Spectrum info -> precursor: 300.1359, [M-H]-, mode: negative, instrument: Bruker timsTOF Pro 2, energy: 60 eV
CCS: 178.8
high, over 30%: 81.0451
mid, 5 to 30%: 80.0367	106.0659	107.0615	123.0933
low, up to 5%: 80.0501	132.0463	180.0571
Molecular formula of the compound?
C16H19N3O3
Structure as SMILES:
OC(=O)Cc1ccccc1NC(=O)c1cnn(C(C)C)c1C
What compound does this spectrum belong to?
2-{2-[5-methyl-1-(propan-2-yl)-1H-pyrazole-4-amido]phenyl}acetic acid
